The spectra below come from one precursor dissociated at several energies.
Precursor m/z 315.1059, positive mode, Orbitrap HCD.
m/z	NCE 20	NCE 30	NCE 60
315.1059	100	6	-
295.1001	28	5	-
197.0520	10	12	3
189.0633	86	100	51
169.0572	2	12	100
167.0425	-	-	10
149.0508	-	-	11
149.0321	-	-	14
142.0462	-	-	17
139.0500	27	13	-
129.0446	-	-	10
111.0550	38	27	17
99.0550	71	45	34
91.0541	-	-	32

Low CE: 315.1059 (C13H14F3N4O2+) most intense. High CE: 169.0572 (C8H7F2N2+) most intense.
adduct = [M+H]+
formula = C13H13F3N4O2
smiles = Cc1cc(NC(=O)Cn2nc(C(F)(F)F)cc2C2CC2)no1
name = 2-[5-cyclopropyl-3-(trifluoromethyl)-1H-pyrazol-1-yl]-N-(5-methyl-3-isoxazolyl)acetamide
